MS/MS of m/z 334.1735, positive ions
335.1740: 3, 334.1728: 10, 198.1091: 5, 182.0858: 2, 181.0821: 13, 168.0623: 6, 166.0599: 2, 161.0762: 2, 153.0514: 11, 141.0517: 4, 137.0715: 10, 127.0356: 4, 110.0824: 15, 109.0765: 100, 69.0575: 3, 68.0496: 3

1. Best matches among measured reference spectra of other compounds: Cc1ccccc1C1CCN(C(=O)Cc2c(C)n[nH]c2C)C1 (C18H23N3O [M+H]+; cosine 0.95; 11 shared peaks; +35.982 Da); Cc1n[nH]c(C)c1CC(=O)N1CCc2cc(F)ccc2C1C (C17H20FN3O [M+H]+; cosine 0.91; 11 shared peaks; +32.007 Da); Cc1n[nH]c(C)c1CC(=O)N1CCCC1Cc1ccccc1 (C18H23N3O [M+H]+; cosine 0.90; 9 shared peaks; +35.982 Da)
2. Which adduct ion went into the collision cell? [M+H]+
3. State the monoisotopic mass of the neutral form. 333.1653
4. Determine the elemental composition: C18H21F2N3O
5. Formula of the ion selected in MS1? C18H22F2N3O+
6. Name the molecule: 2-(3,5-dimethyl-1H-pyrazol-4-yl)-1-(1-ethyl-6,7-difluoro-1,2,3,4-tetrahydroisoquinolin-2-yl)ethan-1-one
7. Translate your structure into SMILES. CCC1c2cc(F)c(F)cc2CCN1C(=O)Cc1c(C)n[nH]c1C
8. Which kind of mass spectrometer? Bruker timsTOF Pro 2
9. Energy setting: 40 eV
10. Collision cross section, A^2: 186.2
